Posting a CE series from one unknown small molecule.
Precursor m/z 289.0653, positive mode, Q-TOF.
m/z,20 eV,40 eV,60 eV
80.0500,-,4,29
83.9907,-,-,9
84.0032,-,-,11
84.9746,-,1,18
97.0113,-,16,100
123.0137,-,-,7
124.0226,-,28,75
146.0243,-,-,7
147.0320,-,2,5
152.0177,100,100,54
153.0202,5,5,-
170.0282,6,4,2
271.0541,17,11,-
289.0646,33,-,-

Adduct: [M+H]+
Determine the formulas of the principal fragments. 271.0541 C14H11N2O2S+, 152.0177 C7H6NOS+, 124.0226 C6H6NS+, 80.0500 C5H6N+
Molecular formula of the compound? C14H12N2O3S
Molecular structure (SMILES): s1cc(C(=O)Nc2ccc3c(c2)OCO3)nc1C1CC1
